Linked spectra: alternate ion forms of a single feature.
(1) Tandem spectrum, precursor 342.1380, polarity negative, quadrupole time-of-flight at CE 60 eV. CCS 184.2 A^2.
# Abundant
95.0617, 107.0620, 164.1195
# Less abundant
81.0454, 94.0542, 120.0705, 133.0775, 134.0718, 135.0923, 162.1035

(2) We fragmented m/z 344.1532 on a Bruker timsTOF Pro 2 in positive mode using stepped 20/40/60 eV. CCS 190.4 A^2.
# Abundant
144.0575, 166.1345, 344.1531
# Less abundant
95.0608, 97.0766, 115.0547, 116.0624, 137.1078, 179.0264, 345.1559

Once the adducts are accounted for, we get 343.1453 from 342.1380 as [M-H]-, 343.1459 from 344.1532 as [M+H]+.
- What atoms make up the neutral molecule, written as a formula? C19H22ClN3O
- Product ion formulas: from the [M-H]- precursor, 164.1195 C9H14N3-; 162.1035 C9H12N3-; 135.0923 C8H11N2-; 107.0620 C6H7N2-; 95.0617 C5H7N2-
- Structure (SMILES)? Cc1cc(C2CCCN(C(=O)C3CC3c3cccc(Cl)c3)C2)n[nH]1
